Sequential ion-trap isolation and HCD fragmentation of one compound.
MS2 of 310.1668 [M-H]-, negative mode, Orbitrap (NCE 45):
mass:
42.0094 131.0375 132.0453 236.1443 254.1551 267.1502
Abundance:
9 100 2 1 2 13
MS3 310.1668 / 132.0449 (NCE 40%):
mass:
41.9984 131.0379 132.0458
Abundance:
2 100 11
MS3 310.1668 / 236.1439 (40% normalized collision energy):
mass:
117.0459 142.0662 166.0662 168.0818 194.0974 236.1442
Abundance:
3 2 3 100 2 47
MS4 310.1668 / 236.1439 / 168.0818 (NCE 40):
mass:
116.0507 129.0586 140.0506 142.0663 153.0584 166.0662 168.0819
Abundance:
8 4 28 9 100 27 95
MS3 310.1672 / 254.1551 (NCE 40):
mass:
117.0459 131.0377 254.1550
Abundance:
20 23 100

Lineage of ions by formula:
C17H20N5O-, minus C9H14N4 gives C8H6NO-
FORMULA: C17H21N5O
SMILES: O=C(Nc1ccccc1-c1nn[nH]n1)C1CCC(C2CC2)CC1
